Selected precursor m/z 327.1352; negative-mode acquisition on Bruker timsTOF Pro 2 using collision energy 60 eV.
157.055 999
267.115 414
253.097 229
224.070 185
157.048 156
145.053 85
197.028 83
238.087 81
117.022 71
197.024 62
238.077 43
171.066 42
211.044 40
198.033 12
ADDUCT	[M-H]-
FORMULA	C18H20N2O4
FRAGMENTS	267.115 C16H15N2O2-; 253.097 C15H13N2O2-; 238.087 C15H12NO2-; 238.077 C14H10N2O2-; 157.055 C10H7NO-
SMILES	COc1ccc2nc(C)c(C(=O)N3CCC(C(=O)O)CC3)cc2c1
